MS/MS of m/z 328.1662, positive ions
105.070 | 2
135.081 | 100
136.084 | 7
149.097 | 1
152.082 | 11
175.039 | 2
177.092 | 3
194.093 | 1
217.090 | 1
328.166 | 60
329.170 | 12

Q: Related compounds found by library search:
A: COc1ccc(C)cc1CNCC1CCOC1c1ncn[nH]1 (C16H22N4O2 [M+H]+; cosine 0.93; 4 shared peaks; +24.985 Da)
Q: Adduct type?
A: [M+H]+
Q: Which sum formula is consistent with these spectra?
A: C18H21N3O3
Q: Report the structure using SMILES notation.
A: c1(C(C)Cc2nc(-c3coc(CCC)n3)no2)ccccc1OC
Q: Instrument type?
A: Bruker timsTOF Pro 2
Q: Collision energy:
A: 20 eV
Q: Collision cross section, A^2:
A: 175.7
